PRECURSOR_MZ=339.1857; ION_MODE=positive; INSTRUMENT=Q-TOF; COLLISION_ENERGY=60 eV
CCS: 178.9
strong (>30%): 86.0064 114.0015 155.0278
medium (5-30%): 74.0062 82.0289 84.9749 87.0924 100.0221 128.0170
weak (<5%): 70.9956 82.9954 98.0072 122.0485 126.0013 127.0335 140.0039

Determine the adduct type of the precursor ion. [M+H]+. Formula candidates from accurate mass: C17H32Cl2O2 (+1.4 ppm), C16H26N4O2S (+2.3 ppm), C13H24F2N4O4 (+5.5 ppm), C15H30O6S (+6.3 ppm); 36 CHNOPSFCl formulas within 10 ppm. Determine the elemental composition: C16H26N4O2S. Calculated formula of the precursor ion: C16H27N4O2S+. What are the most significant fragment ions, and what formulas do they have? 155.0278 C6H7N2OS+; 128.0170 C5H6NOS+; 87.0924 C4H11N2+. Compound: 3,3-dimethyl-1-{4-[3-methyl-5-(methylamino)-1,2-thiazole-4-carbonyl]piperazin-1-yl}butan-1-one. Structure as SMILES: CNc1snc(C)c1C(=O)N1CCN(C(=O)CC(C)(C)C)CC1.
